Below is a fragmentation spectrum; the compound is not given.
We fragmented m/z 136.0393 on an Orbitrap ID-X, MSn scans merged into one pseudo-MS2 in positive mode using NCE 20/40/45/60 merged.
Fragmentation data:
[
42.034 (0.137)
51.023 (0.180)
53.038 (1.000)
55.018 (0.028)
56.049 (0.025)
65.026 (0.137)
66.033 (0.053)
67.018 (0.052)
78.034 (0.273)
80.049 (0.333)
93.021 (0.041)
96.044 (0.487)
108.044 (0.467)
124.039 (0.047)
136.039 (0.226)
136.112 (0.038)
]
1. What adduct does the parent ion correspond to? [M+H-H2O]+
2. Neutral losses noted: CO (carbon monoxide) to 108.044
3. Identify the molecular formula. C7H7NO3
4. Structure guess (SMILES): Cn1cccc(C(=O)O)c1=O
